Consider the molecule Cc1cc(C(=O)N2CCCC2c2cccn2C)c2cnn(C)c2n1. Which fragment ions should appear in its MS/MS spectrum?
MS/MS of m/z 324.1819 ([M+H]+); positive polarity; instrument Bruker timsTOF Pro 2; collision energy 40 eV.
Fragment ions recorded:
(134.097,100) (C9H12N+)
(146.072,87) (C8H8N3+)
(147.080,85)
(174.067,65) (C9H8N3O+)
(120.081,51) (C8H10N+)
(203.093,30) (C10H11N4O+)
(191.093,21) (C9H11N4O+)
(93.070,16) (C7H9+)
(94.066,12) (C6H8N+)
(132.081,12) (C9H10N+)
(119.073,10) (C8H9N+)
(229.109,8) (C12H13N4O+)
(105.045,8) (C6H5N2+)
(91.054,7) (C7H7+)
(149.108,6) (C9H13N2+)
(227.130,6) (C13H15N4+)
CCS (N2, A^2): 173.1
